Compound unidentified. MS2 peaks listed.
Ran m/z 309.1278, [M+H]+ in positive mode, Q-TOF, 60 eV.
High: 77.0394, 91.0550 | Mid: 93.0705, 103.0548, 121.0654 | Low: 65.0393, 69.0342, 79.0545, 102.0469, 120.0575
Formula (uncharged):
C15H20N2O3S
Proposed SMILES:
CCOc1cc(S(=O)(=O)n2nc(C)cc2C)c(C)cc1C
